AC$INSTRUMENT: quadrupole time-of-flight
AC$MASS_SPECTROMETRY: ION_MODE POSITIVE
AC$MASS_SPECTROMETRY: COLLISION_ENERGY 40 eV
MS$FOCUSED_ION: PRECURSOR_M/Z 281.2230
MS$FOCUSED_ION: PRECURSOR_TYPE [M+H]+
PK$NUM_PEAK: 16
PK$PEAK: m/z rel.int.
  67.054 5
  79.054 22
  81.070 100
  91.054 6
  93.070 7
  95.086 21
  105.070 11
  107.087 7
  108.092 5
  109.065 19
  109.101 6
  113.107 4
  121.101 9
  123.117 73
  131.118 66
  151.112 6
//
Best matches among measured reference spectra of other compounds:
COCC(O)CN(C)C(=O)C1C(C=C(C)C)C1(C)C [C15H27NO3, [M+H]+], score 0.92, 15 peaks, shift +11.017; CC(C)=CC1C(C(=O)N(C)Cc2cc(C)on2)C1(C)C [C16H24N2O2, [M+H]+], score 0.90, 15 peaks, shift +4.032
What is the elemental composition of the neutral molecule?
C16H28N2O2
Give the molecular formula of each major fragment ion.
131.118 C6H15N2O+; 123.117 C9H15+; 95.086 C7H11+; 81.070 C6H9+; 79.054 C6H7+
Annotated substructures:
amide; alcohol; tertiary amine; piperazine
Identify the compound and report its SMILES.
CC(C)=CC1C(C(=O)N2CCN(CCO)CC2)C1(C)C
